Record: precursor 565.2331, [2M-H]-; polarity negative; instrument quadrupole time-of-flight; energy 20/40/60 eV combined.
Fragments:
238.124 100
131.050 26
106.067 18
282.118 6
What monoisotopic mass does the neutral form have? 283.1208. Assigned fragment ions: 238.124 C16H16NO-; 131.050 C9H7O-; 106.067 C7H8N-. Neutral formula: C17H17NO3. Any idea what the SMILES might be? Cc1ccc(CC(=O)Nc2cccc(CC(=O)O)c2)cc1.
